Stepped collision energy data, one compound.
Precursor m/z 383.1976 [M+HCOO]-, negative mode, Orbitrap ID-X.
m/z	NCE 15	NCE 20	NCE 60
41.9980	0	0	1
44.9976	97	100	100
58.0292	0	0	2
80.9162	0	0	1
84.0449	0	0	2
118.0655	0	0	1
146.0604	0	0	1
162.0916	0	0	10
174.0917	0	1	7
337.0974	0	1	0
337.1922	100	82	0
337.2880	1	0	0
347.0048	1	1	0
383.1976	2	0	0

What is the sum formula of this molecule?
C21H26N2O2
Predicted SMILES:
CC(NC(=O)CCCC(=O)NC(C)c1ccccc1)c1ccccc1
Which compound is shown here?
N,N'-bis(1-phenylethyl)pentanediamide
